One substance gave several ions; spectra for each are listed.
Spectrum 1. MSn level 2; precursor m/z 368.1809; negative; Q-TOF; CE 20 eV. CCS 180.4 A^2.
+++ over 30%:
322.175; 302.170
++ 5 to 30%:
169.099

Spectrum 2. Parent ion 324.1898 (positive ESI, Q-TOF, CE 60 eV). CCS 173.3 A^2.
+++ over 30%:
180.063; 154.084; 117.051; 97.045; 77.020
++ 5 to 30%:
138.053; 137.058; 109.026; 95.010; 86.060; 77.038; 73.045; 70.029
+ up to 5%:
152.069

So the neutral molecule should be 323.1827 from 368.1809 as [M+HCOO]-; 323.1825 from 324.1898 as [M+H]+.
Candidate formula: C14H24F3N3O2. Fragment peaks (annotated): from the [M+H]+ precursor, 180.063 C7H9F3NO+; 154.084 C6H11F3N+; 117.051 C6H7F2+; 97.045 C6H6F+; 77.020 C3H3F2+. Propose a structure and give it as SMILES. CC(C)NC(=O)CC(C)NC(=O)N1CCCC(C(F)(F)F)C1. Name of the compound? N-(propan-2-yl)-3-{[3-(trifluoromethyl)piperidine-1-carbonyl]amino}butanamide.
